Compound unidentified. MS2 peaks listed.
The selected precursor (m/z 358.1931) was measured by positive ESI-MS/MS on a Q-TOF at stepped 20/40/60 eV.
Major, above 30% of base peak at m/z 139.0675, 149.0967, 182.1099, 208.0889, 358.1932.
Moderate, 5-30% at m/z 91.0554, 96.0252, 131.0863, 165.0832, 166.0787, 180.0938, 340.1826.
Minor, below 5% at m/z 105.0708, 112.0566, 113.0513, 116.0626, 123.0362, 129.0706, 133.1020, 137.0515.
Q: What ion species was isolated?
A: [M+H]+
Q: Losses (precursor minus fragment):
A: H2O (water) to 340.1826
Q: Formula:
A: C20H24FN3O2
Q: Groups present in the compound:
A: amide, alcohol, benzene ring, pyridine, piperazine, aryl fluoride
Q: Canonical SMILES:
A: CC(c1ccccc1)C(C)(O)C(=O)N1CCN(c2ccc(F)cn2)CC1
